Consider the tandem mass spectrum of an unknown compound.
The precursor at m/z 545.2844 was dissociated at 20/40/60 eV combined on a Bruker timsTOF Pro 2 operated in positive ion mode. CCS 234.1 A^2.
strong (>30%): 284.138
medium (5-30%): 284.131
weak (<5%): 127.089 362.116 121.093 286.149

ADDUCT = [2M+Na]+
NEUTRAL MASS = 261.1477
FRAGMENTS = 284.138 C14H19N3NaO2+
FORMULA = C14H19N3O2
RDBE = 7
GROUPS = amide, methoxy, aniline nitrogen, nitrile, benzene ring
SMILES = CCCNc1ccc(C#N)cc1NC(=O)C(C)OC
